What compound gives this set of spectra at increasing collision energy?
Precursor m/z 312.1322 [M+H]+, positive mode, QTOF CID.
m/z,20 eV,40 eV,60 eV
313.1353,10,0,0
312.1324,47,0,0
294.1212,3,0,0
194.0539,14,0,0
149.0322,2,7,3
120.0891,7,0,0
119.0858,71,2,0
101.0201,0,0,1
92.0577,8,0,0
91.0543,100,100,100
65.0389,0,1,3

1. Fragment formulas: 194.0539 C6H7F3N3O+; 119.0858 C9H11+; 91.0543 C7H7+
2. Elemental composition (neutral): C15H16F3N3O
3. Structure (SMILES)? C(C)(CNC(=O)Cn1ccc(C(F)(F)F)n1)c1ccccc1
4. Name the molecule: N-(2-phenylpropyl)-2-[3-(trifluoromethyl)-1H-pyrazol-1-yl]acetamide
